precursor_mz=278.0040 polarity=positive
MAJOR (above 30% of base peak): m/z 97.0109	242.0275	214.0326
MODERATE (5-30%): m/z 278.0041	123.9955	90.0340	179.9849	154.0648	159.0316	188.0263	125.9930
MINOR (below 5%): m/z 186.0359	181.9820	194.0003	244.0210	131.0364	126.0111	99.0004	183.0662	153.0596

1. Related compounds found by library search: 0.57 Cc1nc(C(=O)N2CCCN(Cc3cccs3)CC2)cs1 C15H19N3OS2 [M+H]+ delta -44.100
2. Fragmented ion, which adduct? [M+H-CH3OH]+
3. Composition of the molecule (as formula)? C14H12ClNO3S
4. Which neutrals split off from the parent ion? ClH (hydrogen chloride) to 242.0275
5. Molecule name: methyl 4-chloro-3-[2-(thiophen-2-yl)acetamido]benzoate
6. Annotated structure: COC(=O)c1ccc(Cl)c(NC(=O)Cc2cccs2)c1
7. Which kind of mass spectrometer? Bruker timsTOF Pro 2
8. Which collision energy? stepped 20/40/60 eV
9. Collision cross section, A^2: 157.3
